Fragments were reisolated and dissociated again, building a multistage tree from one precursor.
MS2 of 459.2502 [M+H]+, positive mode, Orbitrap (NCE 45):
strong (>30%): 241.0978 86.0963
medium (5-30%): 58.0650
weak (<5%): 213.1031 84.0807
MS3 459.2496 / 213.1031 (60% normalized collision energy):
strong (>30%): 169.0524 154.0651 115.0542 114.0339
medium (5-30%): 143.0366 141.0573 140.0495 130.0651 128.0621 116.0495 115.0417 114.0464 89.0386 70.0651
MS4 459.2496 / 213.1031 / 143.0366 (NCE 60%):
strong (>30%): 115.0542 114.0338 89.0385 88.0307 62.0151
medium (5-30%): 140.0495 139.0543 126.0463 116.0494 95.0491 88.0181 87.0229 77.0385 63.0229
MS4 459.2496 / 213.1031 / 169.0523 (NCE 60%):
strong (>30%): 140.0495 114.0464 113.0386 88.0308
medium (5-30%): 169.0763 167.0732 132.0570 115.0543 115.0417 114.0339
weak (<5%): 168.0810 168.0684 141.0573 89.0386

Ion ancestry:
C26H31N6O2+, minus C13H18N4O gives C13H13N2O+, minus C4H8N gives C9H5NO+
C26H31N6O2+, minus C13H18N4O gives C13H13N2O+, minus C2H6N gives C11H7NO+
Determine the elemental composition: C26H30N6O2
Give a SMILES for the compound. CC1CCNC(=O)c2cc3ccc(C(=O)Nc4nc5ccccc5n4CCCN(C)C)cc3n21
